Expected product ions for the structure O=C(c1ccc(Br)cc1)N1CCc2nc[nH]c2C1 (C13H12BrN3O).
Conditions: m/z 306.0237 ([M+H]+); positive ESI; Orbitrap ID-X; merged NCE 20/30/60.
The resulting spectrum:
53.039	8
80.050	52
94.042	3
95.061	7
107.060	85
172.961	6
182.944	82
199.971	14
288.013	10
306.024	100
